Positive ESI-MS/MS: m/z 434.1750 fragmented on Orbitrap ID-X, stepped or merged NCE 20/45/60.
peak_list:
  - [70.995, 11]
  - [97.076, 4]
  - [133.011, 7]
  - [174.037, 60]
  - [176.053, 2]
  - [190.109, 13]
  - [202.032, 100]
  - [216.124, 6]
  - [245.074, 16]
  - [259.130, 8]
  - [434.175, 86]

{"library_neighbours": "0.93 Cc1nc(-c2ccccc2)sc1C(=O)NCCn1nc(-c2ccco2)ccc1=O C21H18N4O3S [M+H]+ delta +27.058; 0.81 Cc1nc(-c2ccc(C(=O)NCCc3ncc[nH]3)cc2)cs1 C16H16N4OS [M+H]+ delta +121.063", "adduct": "[M+H]+", "formula": "C22H23N7OS", "fragments": "245.074 C13H13N2OS+, 202.032 C11H8NOS+, 174.037 C10H8NS+", "smiles": "Cc1cc(C)n(-c2cc(NCCNC(=O)c3sc(-c4ccccc4)nc3C)ncn2)n1"}
